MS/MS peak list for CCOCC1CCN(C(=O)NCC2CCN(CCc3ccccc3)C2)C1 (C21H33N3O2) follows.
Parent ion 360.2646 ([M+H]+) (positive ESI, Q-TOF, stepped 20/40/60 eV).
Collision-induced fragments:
77.040 Th / 25
79.055 Th / 33
84.082 Th / 20
103.055 Th / 29
105.070 Th / 396
130.123 Th / 129
139.087 Th / 60
231.150 Th / 1000
360.265 Th / 148
CCS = 191.5
